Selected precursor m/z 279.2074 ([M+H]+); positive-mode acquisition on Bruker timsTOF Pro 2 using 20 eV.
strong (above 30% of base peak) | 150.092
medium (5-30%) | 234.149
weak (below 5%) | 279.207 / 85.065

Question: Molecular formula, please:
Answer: C16H26N2O2
Question: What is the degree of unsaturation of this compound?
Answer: 5
Question: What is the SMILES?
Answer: CCCCC(=O)NCC(c1ccccc1OC)N(C)C
